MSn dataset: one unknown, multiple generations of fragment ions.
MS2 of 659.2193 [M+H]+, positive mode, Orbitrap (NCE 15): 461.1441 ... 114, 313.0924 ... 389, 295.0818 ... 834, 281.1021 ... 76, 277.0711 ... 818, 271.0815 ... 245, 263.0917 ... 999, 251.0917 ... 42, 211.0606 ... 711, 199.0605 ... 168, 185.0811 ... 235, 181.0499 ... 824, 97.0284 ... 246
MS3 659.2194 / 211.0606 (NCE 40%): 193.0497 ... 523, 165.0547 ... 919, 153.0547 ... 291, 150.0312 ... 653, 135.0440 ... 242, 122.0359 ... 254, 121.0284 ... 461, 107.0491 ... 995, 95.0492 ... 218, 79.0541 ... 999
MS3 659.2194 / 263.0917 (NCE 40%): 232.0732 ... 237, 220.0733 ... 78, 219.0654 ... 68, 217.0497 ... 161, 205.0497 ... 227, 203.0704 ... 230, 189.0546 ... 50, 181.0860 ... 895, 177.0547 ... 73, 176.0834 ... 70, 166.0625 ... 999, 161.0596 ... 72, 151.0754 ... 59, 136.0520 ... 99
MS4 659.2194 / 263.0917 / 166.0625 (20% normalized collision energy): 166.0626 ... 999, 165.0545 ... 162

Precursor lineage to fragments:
C29H39O17+, minus C19H28O12 gives C10H11O5+
C29H39O17+, minus C15H24O12 gives C14H15O5+, minus C5H5O2 gives C9H10O3+
What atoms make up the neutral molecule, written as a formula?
C29H38O17
Which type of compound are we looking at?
Hydrolyzable tannins
Give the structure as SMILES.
COc1cc(C(=O)OCC2(O)COC(OCC3OC(Oc4c(OC)cc(CO)cc4OC)C(O)C(O)C3O)C2O)cc(OC)c1O
